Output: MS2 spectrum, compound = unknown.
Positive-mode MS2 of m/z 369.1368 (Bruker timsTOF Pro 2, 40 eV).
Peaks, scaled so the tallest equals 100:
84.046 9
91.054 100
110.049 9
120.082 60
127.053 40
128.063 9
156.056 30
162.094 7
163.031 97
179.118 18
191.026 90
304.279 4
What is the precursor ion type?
[M+H]+
Assigned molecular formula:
C21H21ClN2O2
Structural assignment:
NC(=O)CCN(Cc1ccccc1)C(=O)C1C2Cc3cc(Cl)ccc3C21
